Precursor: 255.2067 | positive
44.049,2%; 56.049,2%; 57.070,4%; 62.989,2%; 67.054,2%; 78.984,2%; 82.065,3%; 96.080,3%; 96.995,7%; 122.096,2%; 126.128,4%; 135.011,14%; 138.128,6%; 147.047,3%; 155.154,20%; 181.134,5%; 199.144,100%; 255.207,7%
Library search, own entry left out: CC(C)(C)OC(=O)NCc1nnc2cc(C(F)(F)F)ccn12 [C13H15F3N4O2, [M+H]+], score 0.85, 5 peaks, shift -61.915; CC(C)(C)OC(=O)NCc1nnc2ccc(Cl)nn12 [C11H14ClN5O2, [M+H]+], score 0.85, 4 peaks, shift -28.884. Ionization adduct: [M+H]+. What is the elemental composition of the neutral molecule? C14H26N2O2. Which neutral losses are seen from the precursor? C4H8 (butene) to 199.144, C5H8O2 (a Boc group, as isobutene + CO2) to 155.154. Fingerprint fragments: 57.070 = butyl cation. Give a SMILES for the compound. CC(C)(C)OC(=O)N1CC(CC2CCNCC2)C1. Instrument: Orbitrap ID-X. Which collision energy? merged NCE 20/30/60.
